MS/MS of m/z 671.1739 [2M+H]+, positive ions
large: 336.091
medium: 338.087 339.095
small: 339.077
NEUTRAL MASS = 335.0837
FORMULA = C16H15ClFN3O2
INSTRUMENT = Bruker timsTOF Pro 2
COLLISION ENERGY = 20 eV
CCS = 242.8
